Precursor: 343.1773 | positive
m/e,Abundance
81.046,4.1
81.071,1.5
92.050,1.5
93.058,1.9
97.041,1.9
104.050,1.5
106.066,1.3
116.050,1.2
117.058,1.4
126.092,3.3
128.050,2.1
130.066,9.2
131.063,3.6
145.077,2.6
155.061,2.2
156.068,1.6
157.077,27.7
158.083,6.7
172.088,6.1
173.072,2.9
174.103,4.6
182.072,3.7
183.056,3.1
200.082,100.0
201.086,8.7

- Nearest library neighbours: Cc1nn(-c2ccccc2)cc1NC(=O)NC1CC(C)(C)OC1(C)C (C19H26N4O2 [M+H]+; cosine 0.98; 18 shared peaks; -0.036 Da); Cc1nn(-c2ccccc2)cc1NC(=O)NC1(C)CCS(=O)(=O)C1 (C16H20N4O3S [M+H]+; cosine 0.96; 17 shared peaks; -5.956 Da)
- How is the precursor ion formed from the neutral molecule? [M+H]+
- Based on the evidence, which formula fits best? C18H22N4O3
- Ion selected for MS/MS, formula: C18H23N4O3+
- Which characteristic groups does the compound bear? carboxylic acid, urea, benzene ring, pyrazole
- 2D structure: Cc1nn(-c2ccccc2)cc1NC(=O)NC1CCC(C(=O)O)CC1
- Instrument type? Bruker timsTOF Pro 2
- Energy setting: 40 eV
- CCS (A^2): 193.6
